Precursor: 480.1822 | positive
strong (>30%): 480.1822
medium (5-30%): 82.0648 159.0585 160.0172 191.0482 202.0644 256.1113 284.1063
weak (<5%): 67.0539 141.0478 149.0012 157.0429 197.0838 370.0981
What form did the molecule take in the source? [M+H]+
Exact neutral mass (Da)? 479.1758
Chemical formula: C22H30ClN5O3S
Library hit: 1-(3-CHLOROPHENYL)-4-(1-{[1-(PROPAN-2-YL)-1H-IMIDAZOL-4-YL]SULFONYL}PIPERIDINE-4-CARBONYL)PIPERAZINE
Resolved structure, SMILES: CC(C)n1cnc(S(=O)(=O)N2CCC(C(=O)N3CCN(c4cccc(Cl)c4)CC3)CC2)c1
Instrument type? Orbitrap ID-X
CE: stepped or merged NCE 20/45/60
